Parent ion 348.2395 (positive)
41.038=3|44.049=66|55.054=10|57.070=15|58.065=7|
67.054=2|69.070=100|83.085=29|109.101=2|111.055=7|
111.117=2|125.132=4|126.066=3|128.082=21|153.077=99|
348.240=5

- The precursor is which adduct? [M+H]+
- From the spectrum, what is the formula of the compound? C18H29N5O2
- For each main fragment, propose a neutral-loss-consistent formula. 153.077 C6H9N4O+, 83.085 C6H11+, 69.070 C5H9+, 57.070 C4H9+, 44.049 C2H6N+
- Which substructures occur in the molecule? amide, lactam
- Assigned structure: CN(Cc1nnc2n1CCN(C)C2=O)C(=O)CC1CCC(C)(C)CC1
- Instrument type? Orbitrap ID-X
- Which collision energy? 60% (normalized)
